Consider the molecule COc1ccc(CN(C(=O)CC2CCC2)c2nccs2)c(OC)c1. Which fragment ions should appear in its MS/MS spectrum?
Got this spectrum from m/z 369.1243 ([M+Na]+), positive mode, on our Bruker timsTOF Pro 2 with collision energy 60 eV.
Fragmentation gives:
- Big peaks, over 30%: 91.0546,121.0651
- Mid-size peaks, 5 to 30%: 77.0385,78.0464,106.0418,151.0753
Collision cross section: 191.3
